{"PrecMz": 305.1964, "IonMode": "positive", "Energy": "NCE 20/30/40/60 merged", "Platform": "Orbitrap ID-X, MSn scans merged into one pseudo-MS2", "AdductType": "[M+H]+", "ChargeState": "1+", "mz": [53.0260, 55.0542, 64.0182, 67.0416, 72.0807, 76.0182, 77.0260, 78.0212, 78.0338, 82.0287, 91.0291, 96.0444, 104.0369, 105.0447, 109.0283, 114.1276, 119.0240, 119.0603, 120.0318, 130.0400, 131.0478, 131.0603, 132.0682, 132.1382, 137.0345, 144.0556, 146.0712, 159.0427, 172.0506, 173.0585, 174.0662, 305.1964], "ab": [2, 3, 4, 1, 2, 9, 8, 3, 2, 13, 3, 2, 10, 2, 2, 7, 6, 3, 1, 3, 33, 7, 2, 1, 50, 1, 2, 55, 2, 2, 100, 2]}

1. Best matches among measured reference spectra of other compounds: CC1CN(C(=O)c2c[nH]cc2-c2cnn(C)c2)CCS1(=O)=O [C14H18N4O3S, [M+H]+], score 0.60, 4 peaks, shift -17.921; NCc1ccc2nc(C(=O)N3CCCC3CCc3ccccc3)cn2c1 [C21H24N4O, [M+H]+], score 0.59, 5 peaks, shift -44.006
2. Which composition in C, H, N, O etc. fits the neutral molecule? C16H24N4O2
3. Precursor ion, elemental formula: C16H25N4O2+
4. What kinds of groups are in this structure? alcohol; urea; pyridine; imidazole
5. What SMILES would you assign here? CCCN(CC(C)(C)O)C(=O)Nc1ccn2cc(C)nc2c1
